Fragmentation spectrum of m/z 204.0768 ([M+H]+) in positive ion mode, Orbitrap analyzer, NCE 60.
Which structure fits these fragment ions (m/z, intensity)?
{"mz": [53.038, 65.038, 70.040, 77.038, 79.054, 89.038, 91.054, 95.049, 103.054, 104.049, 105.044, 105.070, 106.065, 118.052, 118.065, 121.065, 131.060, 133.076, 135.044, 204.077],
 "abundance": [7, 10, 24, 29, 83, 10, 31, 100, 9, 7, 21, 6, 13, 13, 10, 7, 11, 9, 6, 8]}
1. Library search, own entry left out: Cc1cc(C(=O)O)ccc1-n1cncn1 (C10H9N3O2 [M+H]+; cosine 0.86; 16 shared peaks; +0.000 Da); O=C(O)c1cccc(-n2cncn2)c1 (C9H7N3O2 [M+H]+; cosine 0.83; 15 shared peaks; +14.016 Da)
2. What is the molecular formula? C10H9N3O2
3. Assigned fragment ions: 121.065 C8H9O+, 103.054 C8H7+, 95.049 C6H7O+, 91.054 C7H7+, 89.038 C7H5+, 79.054 C6H7+, 77.038 C6H5+, 70.040 C2H4N3+
4. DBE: 8
5. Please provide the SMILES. Cc1cc(-n2cncn2)ccc1C(=O)O
